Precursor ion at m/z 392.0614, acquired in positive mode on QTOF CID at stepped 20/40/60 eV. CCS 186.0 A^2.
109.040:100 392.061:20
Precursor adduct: [M+H]+
Molecular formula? C17H18BrN3O3
Connectivity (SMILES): COC(=O)C1CN(C(=O)c2ccn(C)n2)CC1c1ccc(Br)cc1
